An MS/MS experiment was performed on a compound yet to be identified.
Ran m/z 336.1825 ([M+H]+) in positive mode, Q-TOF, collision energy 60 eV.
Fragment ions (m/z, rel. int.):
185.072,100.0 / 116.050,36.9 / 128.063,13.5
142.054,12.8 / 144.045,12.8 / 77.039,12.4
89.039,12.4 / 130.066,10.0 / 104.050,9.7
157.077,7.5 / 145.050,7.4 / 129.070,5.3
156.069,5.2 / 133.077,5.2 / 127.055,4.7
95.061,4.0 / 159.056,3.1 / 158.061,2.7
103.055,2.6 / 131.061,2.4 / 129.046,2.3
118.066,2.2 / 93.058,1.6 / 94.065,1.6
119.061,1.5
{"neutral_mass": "335.1746", "precursor_ion": "C19H22N5O+", "fragments": "185.072 C11H9N2O+; 142.054 C9H6N2+; 116.050 C8H6N+", "diagnostic_ions": "77.039 = phenyl", "formula": "C19H21N5O", "rdbe": "12", "groups": "amide; benzene ring; pyrrolidine; pyrazole", "smiles": "Cc1nn(-c2ccccc2)cc1C(=O)N1CCCC1c1cnn(C)c1"}
